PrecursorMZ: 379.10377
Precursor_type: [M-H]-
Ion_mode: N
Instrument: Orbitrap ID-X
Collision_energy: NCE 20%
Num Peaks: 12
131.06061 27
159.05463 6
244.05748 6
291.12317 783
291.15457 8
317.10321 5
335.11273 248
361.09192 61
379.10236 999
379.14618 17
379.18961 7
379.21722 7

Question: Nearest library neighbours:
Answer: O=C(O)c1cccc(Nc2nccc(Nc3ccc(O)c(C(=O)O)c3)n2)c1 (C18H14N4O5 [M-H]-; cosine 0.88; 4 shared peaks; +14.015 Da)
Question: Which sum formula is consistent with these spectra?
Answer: C19H16N4O5
Question: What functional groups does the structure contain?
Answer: carboxylic acid; phenol; aniline nitrogen; benzene ring; pyrimidine
Question: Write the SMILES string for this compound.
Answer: O=C(O)Cc1ccc(Nc2nccc(Nc3ccc(O)c(C(=O)O)c3)n2)cc1
